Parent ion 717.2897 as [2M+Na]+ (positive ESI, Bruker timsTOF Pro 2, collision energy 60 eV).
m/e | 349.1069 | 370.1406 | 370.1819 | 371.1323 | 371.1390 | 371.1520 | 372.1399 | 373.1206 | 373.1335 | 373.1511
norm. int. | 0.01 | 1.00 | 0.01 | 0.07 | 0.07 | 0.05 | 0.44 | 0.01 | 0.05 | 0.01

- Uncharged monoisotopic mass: 347.1513
- Which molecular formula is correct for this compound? C17H22ClN5O
- Give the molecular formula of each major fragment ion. 370.1406 C17H22ClN5NaO+
